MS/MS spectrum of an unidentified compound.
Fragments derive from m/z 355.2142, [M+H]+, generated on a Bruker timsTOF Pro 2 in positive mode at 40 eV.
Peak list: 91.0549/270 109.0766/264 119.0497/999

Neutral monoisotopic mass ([M+H]+): 355.2142 - 1.0073 = 354.2069 Da
Elemental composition C20H26N4O2 (+3.8 ppm, RDBE 10), picked from 37 formulas within 10 ppm.
Main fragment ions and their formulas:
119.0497 C8H7O+, loss of C12H20N4O
109.0766 C6H9N2+, loss of C14H18N2O2
91.0549 C7H7+, loss of C13H20N4O2
Substructure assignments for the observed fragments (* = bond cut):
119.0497 *C(=O)c1ccccc1C
109.0766 *Cn1nc(C)cc1C
91.0549 *c1ccccc1C
Hit: N-{1-[2-(3,5-dimethyl-1H-pyrazol-1-yl)acetyl]piperidin-4-yl}-2-methylbenzamide, C20H26N4O2, n1c(C)cc(C)n1CC(=O)N1CCC(NC(=O)c2ccccc2C)CC1
